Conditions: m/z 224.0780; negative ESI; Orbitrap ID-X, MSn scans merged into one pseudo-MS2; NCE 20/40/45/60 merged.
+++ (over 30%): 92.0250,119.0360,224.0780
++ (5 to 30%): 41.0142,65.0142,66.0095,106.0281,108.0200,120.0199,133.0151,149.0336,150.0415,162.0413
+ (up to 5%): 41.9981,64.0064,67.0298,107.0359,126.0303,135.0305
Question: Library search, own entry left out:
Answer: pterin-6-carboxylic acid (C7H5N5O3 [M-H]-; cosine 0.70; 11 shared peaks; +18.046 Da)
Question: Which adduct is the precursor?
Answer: [M-H]-
Question: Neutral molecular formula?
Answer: C8H11N5O3
Question: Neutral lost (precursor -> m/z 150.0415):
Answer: C3H6O2
Question: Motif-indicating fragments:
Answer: 41.9981 = cyanate
Question: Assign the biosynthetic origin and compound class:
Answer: Alkaloids > Pseudoalkaloids > pteridine alkaloids
Question: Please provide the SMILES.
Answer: C(OCCO)n1cnc2c(=O)nc(N)[nH]c21
Question: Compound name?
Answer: acyclovir
Question: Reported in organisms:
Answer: Epicoccum nigrum
